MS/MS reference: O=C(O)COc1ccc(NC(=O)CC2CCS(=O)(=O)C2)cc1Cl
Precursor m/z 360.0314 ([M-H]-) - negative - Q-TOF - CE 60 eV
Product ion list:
302.024 7 C12H13ClNO4S-
236.048 3 C12H11ClNO2-
210.033 68 C10H9ClNO2-
208.054 3 C11H11ClNO-
202.088 2 C12H12NO2-
169.023 3
167.985 25 C7H3ClNO2-
142.007 28 C6H5ClNO-
140.998 100
126.995 3 C6H4ClO-
120.045 3 C7H6NO-
106.031 4 C6H4NO-
94.028 2
